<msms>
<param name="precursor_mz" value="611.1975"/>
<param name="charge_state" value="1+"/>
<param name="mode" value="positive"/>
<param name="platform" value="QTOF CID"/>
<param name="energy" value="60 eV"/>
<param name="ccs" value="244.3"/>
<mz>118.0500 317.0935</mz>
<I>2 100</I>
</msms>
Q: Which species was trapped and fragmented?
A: [2M+Na]+
Q: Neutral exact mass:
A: 294.1038
Q: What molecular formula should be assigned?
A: C14H18N2O3S
Q: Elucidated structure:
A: CCc1cc(S(=O)(=O)n2nc(C)cc2C)ccc1OC
